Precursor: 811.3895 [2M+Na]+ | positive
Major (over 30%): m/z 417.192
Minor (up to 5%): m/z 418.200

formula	C22H26N4O3
precursor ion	C44H52N8NaO6+
instrument	Bruker timsTOF Pro 2
collision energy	20 eV
ccs	277.4
